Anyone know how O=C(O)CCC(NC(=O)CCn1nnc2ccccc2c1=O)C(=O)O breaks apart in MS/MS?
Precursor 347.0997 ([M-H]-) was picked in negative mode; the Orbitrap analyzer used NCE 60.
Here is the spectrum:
strong (>30%): 41.998 [CNO-] 90.034 118.029 146.035
medium (5-30%): 55.018 [C3H3O-] 70.029 71.013 82.029 102.055 110.024 110.060 112.076 128.034
weak (<5%): 59.013 138.055 156.065
